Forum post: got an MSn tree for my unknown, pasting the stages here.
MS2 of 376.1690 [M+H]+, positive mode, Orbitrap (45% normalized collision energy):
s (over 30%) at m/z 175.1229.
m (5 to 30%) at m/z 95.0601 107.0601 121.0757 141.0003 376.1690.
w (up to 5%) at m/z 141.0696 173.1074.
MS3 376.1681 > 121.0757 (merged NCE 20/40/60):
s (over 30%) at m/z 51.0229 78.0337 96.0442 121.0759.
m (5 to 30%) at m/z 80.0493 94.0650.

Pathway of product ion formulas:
C19H26N3O3S+ -(C12H17NO3S)-> C7H9N2+
FORMULA	C19H25N3O3S
SMILES	CCOc1ccccc1S(=O)(=O)NCC1CCN(c2ccccn2)CC1
